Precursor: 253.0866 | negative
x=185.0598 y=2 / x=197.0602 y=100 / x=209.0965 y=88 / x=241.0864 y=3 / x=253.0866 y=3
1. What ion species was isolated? [M-H]-
2. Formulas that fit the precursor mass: C6H12F2N6O3 (-0.1 ppm), C16H14O3 (-1.6 ppm), C7H16FN4O3P (-2.1 ppm), C11H23ClS2 (+3.6 ppm), C9H20ClN2O2P (-4.8 ppm); 13 CHNOPSFCl formulas within 5 ppm
3. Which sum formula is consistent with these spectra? C16H14O3
4. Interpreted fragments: 209.0965 C15H13O-
5. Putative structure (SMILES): CC(C(=O)O)c1cccc(C(=O)c2ccccc2)c1
6. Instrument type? Orbitrap ID-X
7. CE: NCE 15
